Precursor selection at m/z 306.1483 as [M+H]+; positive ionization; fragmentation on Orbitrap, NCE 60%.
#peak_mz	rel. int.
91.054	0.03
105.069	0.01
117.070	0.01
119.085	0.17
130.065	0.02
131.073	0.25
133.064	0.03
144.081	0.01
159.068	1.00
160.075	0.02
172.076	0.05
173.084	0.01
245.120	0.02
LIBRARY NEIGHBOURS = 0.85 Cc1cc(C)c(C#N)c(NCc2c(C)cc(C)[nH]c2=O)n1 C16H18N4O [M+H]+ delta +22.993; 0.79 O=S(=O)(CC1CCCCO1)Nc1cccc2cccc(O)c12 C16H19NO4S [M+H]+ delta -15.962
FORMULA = C20H19NO2
FRAGMENTS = 159.068 C10H9NO+; 131.073 C9H9N+; 119.085 C9H11+
SMILES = Cc1ccc2cccc(OCC(=O)c3ccc(C)c(C)c3)c2n1
